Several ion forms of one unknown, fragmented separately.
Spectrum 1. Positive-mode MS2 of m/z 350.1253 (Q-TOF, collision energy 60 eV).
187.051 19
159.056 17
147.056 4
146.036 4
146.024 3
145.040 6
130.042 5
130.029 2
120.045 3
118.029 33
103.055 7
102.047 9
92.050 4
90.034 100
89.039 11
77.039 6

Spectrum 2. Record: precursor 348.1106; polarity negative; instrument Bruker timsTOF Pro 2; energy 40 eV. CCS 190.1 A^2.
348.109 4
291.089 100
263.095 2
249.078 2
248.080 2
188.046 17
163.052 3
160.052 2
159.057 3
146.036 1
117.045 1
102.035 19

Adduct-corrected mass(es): 349.1180 from 350.1253 as [M+H]+; 349.1179 from 348.1106 as [M-H]-.
1. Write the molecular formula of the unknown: C18H15N5O3
2. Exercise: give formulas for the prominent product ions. from the [M+H]+ precursor, 187.051 C10H7N2O2+, 159.056 C9H7N2O+, 118.029 C7H4NO+, 90.034 C6H4N+, 89.039 C7H5+
3. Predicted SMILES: o1c(C)c(C)c2c(NC(=O)c3ccc(-c4nnc(C)o4)cc3)ncnc12
